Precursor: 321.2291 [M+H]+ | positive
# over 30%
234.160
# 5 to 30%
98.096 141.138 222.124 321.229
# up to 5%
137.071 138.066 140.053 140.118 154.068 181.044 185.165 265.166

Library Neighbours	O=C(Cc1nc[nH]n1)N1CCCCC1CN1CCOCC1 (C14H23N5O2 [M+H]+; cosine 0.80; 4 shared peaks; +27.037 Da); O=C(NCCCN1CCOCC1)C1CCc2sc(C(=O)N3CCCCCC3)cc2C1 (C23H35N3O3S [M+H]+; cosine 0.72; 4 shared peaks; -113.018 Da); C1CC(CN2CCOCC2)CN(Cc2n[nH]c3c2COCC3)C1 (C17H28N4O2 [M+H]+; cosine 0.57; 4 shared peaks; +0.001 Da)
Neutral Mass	320.2212
Formula	C17H28N4O2
Neutral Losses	C4H9NO (morpholine) to 234.160
Rdbe	6
Smiles	C1CCN(Cc2n[nH]c3c2COCC3)C(CN2CCOCC2)C1
Name	4-{[1-({1H,4H,6H,7H-pyrano[4,3-c]pyrazol-3-yl}methyl)piperidin-2-yl]methyl}morpholine
Instrument	Orbitrap ID-X
Collision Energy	30% (normalized)
